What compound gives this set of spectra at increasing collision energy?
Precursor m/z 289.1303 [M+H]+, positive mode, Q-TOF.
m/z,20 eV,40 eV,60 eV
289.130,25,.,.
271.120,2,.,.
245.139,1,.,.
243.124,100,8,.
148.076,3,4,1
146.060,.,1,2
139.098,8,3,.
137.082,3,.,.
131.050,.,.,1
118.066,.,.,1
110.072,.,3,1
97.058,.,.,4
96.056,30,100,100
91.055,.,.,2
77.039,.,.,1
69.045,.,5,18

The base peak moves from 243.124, C13H15N4O+, at the lowest energy to 96.056, C4H6N3+, at the highest.
Formula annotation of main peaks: 243.124 C13H15N4O+, 96.056 C4H6N3+. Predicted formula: C14H16N4O3. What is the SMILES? c1(CN2CCOc3ccccc3C2C(=O)O)cnn(C)n1.
